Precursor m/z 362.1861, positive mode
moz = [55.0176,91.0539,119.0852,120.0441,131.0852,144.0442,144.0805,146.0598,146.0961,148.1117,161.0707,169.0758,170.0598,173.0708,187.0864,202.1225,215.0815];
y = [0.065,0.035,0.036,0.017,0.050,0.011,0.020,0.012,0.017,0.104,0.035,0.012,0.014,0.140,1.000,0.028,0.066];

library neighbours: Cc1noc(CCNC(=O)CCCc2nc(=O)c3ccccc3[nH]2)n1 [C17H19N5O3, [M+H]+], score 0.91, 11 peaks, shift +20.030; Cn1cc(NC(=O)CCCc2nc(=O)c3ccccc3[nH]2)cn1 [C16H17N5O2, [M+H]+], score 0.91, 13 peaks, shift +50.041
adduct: [M+H]+
formula: C22H23N3O2
precursor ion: C22H24N3O2+
fragments: 187.0864 C11H11N2O+; 173.0708 C10H9N2O+; 148.1117 C10H14N+
diagnostic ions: 91.0539 = benzyl/tropylium
groups: amide, benzene ring, pyrimidine
smiles: CC1CN(C(=O)CCCc2nc3ccccc3c(=O)[nH]2)Cc2ccccc21
instrument: Orbitrap ID-X
collision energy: NCE 60
